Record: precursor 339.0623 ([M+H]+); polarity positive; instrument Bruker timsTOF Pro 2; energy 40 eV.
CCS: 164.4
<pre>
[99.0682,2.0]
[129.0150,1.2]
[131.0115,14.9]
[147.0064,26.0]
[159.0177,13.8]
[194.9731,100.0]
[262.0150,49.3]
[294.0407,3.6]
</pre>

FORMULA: C12H13F3N2O4S
SMILES: COC1CC(C(N)=O)N(S(=O)(=O)c2ccc(F)c(F)c2F)C1
